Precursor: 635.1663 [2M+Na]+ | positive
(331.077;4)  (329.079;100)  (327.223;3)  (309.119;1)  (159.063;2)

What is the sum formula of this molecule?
C14H15ClN4O2
MS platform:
Bruker timsTOF Pro 2
Energy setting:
40 eV
CCS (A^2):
237.5
